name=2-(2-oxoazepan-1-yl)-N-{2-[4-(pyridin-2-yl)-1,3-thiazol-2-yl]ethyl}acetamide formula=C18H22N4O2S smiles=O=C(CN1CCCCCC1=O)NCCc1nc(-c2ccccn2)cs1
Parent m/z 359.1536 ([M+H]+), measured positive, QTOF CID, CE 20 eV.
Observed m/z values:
         n         mz    Abund %
         1    154.087        100
         2    359.155         93
         3    126.092         23
         4    206.075          9
         5    189.049          8
         6     98.096          2
Ion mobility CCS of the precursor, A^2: 180.3
